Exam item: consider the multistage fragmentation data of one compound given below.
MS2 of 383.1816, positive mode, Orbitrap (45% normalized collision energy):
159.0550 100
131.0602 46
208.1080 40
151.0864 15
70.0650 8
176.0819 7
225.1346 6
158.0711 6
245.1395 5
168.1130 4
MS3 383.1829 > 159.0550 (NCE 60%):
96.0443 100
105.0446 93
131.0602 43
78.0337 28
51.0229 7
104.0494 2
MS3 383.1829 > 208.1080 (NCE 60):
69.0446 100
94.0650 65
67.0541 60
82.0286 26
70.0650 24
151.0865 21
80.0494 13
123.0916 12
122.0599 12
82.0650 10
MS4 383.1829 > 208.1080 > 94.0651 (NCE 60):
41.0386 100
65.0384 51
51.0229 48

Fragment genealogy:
C19H23N6O3+ -(C10H16N4O2)-> C9H7N2O+
C19H23N6O3+ -(C9H9N3O)-> C10H14N3O2+ -(C4H6N2O2)-> C6H8N+
1. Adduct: [M+H]+
2. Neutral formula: C19H22N6O3
3. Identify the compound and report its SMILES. Cn1c(N2CCC(NC(=O)Cc3cn4ccccc4n3)C2)cc(=O)n(C)c1=O
